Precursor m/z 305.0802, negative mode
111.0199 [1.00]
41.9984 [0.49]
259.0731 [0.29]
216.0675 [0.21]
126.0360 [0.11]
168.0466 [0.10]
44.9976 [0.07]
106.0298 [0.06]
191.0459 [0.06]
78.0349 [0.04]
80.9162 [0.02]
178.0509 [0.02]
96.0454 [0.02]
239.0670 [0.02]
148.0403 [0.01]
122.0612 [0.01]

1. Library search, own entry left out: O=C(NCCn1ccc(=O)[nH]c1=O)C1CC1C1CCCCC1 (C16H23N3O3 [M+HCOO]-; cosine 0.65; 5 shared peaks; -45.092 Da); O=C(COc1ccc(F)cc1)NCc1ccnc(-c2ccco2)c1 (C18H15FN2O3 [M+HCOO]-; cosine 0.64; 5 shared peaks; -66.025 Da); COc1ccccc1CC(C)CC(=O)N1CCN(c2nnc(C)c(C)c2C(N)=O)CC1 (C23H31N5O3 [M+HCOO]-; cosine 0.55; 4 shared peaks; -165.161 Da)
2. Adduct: [M+HCOO]-
3. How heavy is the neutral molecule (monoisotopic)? 260.0808
4. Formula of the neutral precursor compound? C10H13FN2O5
5. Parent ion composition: C11H14FN2O7-
6. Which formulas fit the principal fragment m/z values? 259.0731 C10H12FN2O5-; 216.0675 C9H11FNO4-; 191.0459 C9H7N2O3-; 168.0466 C8H7FNO2-; 111.0199 C4H3N2O2-; 41.9984 CNO-
7. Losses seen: CH2O2 (formic acid from the adduct) to 259.0731
8. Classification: Pyrimidine nucleosides / Pyrimidine 2-deoxyribonucleosides
9. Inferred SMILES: OC1C(CO)OC(n2ccc(=O)[nH]c2=O)C1(C)F
10. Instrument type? Orbitrap ID-X, MSn scans merged into one pseudo-MS2
11. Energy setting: NCE 15/20/40/60 merged
